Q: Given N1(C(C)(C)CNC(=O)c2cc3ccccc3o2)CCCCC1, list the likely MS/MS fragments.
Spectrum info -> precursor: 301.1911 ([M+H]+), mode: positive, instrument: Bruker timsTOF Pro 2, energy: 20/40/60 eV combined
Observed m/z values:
above 30% of base peak at m/z 145.029 216.102 301.192.
5-30% at m/z 86.097 89.039.
Ion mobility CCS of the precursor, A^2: 175.1
